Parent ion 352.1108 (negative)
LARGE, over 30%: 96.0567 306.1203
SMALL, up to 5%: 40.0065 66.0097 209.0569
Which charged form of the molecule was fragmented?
[M+Cl]-
Mass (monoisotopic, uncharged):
317.1416
Formulas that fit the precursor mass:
C21H19NO2 (-0.6 ppm), C10H24FN3O5S (-2.1 ppm), C16H22F3NS (-3.5 ppm), C14H16FN7O (+4.3 ppm); 21 CHNOPSFCl formulas within 5 ppm
Give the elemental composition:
C21H19NO2
Structure, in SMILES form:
Cc1ccc(C(=O)Nc2cccc(C(O)c3ccccc3)c2)cc1
Instrument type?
Orbitrap ID-X, MSn scans merged into one pseudo-MS2
Energy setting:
NCE 15/20/40/60 merged
